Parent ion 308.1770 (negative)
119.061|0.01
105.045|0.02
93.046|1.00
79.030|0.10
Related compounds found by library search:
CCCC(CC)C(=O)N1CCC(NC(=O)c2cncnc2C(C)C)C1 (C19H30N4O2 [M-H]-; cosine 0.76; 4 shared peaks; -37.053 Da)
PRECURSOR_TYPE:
[M-H]-
What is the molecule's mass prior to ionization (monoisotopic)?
309.1841
Suggest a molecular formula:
C19H23N3O
Major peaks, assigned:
79.030 C4H3N2-
What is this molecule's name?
N-[(2-methyl-2,3-dihydro-1H-inden-2-yl)methyl]-4-(propan-2-yl)pyrimidine-5-carboxamide
Structure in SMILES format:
CC(C)c1ncncc1C(=O)NCC1(C)Cc2ccccc2C1
Instrument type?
Bruker timsTOF Pro 2
CE:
60 eV
CCS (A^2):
181.2
